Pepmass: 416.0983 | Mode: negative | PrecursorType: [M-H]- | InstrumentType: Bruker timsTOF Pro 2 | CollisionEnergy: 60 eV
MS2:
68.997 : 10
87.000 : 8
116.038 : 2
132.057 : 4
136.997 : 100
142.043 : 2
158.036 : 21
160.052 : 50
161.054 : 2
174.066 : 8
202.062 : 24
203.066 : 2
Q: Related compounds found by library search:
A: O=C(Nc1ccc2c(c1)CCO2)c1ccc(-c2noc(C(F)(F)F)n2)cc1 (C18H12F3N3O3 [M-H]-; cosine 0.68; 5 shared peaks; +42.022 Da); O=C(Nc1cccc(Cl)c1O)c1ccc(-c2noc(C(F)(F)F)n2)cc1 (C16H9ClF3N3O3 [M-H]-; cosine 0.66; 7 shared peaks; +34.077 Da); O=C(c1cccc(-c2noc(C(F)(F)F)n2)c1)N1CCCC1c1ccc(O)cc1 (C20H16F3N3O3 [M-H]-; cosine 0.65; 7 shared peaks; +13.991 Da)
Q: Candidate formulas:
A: C19H14F3N5O3 (+1.7 ppm), C25H15N5S (+1.8 ppm), C18H25Cl2N3O2S (+2.7 ppm), C11H23F4N3O5S2 (+9.7 ppm); 206 CHNOPSFCl formulas within 10 ppm
Q: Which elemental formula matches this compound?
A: C19H14F3N5O3
Q: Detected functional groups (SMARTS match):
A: amide, benzene ring, furan, pyrazole, trifluoromethyl
Q: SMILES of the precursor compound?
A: c1(C)c(-c2ccc(C)o2)n[nH]c1NC(=O)c1cccc(-c2noc(C(F)(F)F)n2)c1
